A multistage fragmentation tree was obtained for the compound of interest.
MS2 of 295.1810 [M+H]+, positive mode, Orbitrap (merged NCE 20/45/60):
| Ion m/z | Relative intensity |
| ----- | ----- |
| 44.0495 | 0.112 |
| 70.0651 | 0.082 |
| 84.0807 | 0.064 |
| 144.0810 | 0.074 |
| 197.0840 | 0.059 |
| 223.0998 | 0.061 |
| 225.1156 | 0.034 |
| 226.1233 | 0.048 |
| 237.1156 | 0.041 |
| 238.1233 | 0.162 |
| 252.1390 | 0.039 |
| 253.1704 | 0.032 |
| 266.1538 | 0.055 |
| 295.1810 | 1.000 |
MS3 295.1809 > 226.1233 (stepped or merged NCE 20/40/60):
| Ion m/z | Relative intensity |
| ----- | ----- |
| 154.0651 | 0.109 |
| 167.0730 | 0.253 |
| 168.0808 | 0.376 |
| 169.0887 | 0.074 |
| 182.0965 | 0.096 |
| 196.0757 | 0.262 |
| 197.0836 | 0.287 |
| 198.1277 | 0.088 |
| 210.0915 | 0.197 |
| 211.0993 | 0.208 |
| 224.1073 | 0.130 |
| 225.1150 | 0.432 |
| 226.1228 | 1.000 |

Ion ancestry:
C19H23N2O+ -(C4H7N)-> C15H16NO+
Q: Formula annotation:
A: C19H22N2O
Q: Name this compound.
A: eburnamonine
Q: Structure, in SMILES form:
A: CCC12CCCN3CCc4c(n(c5ccccc45)C(=O)C1)C32
